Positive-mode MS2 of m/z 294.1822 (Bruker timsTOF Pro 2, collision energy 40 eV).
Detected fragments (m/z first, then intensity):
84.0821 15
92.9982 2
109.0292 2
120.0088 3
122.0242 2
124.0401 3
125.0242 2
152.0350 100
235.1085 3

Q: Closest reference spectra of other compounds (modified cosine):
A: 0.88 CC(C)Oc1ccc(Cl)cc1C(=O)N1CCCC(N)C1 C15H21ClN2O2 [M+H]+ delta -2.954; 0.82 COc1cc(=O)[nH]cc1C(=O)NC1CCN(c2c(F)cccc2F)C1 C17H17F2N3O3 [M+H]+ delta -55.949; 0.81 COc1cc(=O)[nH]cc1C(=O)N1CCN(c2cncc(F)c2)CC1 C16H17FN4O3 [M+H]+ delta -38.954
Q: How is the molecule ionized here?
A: [M+H]+
Q: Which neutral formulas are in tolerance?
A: C13H28NO4P (-2.3 ppm), C15H23N3O3 (+3.3 ppm), C13H20FN7 (-5.1 ppm), C9H24N7O2P (+6.9 ppm), C15H26ClF2N (+9.3 ppm); 14 CHNOPSFCl formulas within 10 ppm
Q: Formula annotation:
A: C15H23N3O3
Q: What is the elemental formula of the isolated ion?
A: C15H24N3O3+
Q: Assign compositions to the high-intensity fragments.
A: 152.0350 C7H6NO3+, 84.0821 C5H10N+
Q: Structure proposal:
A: COc1cc(=O)[nH]cc1C(=O)N1CCCC(NC(C)C)C1
